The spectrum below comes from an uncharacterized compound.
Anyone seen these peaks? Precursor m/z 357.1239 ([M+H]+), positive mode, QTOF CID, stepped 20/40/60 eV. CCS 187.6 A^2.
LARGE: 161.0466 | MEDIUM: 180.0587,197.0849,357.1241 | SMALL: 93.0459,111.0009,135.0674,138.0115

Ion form [M+H]+; neutral M computed as 357.1239 - 1.0073 = 356.1166.
99 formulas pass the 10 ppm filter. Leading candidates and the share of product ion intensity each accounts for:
C15H16N8OS -0.4 ppm, 100%
C9H15F3N8O4 -0.6 ppm, 100%
C16H22Cl2N4O -1.2 ppm, 100%
C19H17FN2O4 -1.7 ppm, 100%
C17H17ClN6O +3.9 ppm, 100%
Explained-intensity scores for C17H17ClN6O and C15H16N8OS are indistinguishable; the molecular formula is C17H17ClN6O (+3.9 ppm, RDBE 12).
Working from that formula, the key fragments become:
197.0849 C10H14ClN2+, loss of C7H4N4O
180.0587 C10H11ClN+, loss of C7H7N5O
161.0466 C7H5N4O+, loss of C10H13ClN2
Fragment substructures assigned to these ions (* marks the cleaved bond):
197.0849 *NC1CCN(c2cccc(Cl)c2)C1
180.0587 *C1CCN(c2cccc(Cl)c2)C1
161.0466 *C(=O)Nc1nc2ccccn2n1
Best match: O=C(Nc1nc2ccccn2n1)NC1CCN(c2cccc(Cl)c2)C1 [C17H17ClN6O]
